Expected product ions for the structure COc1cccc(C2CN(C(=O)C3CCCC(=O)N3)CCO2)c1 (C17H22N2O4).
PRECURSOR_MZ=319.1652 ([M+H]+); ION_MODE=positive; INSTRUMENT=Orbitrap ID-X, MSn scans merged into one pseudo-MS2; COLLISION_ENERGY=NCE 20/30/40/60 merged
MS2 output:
m/z (Th)	rel_int	label
44.0495	40	C2H6N+
55.0178	61	C3H3O+
70.0650	22	C4H8N+
98.0599	89	C5H8NO+
194.1175	100	C11H16NO2+
197.0920	53	C9H13N2O3+
319.1652	49	C17H23N2O4+
